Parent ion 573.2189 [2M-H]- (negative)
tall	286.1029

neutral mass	287.1133
formula	C14H16F3NO2
rdbe	6
instrument	Bruker timsTOF Pro 2
collision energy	20 eV
ccs	245.1
